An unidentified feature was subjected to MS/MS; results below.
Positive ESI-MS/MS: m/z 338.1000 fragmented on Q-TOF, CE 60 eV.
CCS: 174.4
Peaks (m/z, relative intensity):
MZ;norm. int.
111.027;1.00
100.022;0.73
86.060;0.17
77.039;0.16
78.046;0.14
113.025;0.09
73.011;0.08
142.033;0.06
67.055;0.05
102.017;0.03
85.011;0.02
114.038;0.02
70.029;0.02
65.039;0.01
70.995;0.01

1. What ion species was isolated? [M+H]+
2. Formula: C15H19N3O2S2
3. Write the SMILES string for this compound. Cc1csc(C2COCCN2C(=O)NCc2ccc(C)s2)n1
4. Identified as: 3-(4-methyl-1,3-thiazol-2-yl)-N-[(5-methylthiophen-2-yl)methyl]morpholine-4-carboxamide
